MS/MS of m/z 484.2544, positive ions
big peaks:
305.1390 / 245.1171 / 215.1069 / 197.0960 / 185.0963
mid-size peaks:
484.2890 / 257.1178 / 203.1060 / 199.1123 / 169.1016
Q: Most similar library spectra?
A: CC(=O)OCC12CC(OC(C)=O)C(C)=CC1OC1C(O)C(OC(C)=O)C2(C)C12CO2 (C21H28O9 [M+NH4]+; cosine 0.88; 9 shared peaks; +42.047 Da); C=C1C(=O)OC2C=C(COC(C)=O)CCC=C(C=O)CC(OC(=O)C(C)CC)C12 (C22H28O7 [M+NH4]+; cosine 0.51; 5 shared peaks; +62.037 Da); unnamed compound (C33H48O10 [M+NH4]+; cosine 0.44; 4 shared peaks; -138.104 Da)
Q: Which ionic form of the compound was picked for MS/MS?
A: [M+NH4]+
Q: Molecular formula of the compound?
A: C24H34O9
Q: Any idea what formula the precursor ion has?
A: C24H38NO9+
Q: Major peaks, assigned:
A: 305.1390 C17H21O5+, 215.1069 C14H15O2+, 185.0963 C13H13O+
Q: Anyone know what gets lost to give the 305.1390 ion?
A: C7H17NO4
Q: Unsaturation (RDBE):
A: 8
Q: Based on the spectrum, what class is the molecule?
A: Sesquiterpenoids
Q: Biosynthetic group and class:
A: Terpenoids / Sesquiterpenoids / Trichothecane sesquiterpenoids
Q: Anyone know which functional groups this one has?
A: ester, alcohol, epoxide
Q: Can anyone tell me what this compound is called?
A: T-2 TOXIN
Q: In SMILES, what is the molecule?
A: CC(=O)OCC12CC(OC(=O)CC(C)C)C(C)=CC1OC1C(O)C(OC(C)=O)C2(C)C12CO2
Q: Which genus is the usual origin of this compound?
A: Fusarium
Q: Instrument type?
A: Orbitrap ID-X
Q: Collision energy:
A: NCE 20
